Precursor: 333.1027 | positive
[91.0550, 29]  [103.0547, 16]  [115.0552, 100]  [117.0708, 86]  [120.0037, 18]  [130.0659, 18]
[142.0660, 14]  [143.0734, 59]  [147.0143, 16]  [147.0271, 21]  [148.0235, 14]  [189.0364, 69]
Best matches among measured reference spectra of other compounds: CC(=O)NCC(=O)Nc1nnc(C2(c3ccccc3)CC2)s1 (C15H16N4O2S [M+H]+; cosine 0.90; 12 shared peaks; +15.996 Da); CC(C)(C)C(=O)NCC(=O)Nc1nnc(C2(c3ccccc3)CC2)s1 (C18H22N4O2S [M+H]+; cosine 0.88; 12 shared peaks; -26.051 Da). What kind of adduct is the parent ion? [M+H]+. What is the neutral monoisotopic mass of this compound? 332.0943. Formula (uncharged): C15H16N4O3S. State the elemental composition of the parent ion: C15H17N4O3S+. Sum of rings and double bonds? 10. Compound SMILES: C1(c2ccccc2)(c2nnc(NC(=O)CNC(=O)OC)s2)CC1. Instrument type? Bruker timsTOF Pro 2. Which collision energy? 60 eV.
